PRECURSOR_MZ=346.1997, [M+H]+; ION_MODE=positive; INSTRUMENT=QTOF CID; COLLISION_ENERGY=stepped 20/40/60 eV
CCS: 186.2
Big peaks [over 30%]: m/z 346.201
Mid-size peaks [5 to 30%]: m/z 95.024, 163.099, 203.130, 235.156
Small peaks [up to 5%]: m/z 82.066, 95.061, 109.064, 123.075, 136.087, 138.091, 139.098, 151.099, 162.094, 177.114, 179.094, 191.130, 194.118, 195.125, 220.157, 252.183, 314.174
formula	C16H23N7O2
smiles	COC1CC(CNC(=O)c2cn[nH]c2)N(c2cc(N(C)C)ncn2)C1
